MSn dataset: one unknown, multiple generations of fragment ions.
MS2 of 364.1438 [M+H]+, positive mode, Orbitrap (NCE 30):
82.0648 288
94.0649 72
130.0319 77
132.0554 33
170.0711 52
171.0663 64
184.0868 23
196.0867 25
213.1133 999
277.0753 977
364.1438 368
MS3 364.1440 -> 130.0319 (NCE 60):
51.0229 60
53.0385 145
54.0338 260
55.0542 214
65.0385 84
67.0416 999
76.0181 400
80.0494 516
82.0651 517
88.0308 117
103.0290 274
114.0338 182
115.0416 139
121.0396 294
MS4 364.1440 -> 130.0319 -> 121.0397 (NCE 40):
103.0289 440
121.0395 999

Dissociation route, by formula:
C16H22N5O3S+ -(C11H14N4O2)-> C5H8NOS+
- Determine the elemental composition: C16H21N5O3S
- In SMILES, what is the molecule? N#Cc1ccc(N2CC3CCN(S(=O)(=O)N4CCOCC4)C3C2)nc1
